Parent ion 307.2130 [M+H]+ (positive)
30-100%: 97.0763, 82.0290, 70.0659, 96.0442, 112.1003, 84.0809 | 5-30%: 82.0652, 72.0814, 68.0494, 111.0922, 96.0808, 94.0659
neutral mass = 306.2056
candidate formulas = C16H26N4O2 (+0.5 ppm), C11H27ClN8 (+3.3 ppm), C9H23FN10O (+5.5 ppm), C14H25F3N4 (+8.5 ppm); 12 CHNOPSFCl formulas within 10 ppm
formula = C16H26N4O2
fragments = 97.0763 C5H9N2+; 82.0290 C4H4NO+; 70.0659 C4H8N+
smiles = CCN1CCN(C2CCN(C(=O)Cc3cc(C)no3)C2)CC1
instrument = Bruker timsTOF Pro 2
collision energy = 60 eV
ccs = 166.7
